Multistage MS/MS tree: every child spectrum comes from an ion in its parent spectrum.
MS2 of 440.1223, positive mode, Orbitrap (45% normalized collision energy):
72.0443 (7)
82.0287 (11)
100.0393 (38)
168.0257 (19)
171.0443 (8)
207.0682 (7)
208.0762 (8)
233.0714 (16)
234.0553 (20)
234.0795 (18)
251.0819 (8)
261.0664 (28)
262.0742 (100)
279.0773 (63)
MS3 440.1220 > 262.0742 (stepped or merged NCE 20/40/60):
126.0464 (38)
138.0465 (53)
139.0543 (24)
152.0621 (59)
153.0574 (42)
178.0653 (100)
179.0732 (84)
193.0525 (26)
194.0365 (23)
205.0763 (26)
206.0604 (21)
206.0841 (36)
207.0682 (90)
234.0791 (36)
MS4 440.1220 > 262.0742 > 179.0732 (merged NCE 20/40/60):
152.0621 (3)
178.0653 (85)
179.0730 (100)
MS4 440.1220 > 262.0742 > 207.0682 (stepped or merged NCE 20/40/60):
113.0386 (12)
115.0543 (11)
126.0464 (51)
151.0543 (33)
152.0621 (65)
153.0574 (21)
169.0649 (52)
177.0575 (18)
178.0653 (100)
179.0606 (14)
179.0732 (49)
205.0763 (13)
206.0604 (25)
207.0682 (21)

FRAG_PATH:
C23H17F3N3O3+ -(C7H7F3NO)-> C16H10N2O2+ -(C2HNO)-> C14H9NO+
Question: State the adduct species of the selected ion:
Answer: [M+H]+
Question: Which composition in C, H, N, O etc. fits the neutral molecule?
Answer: C23H16F3N3O3
Question: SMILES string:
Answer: O=C(Nc1cccc(C(F)(F)F)c1)c1cccc2cc(Oc3cc(CO)ncn3)ccc12
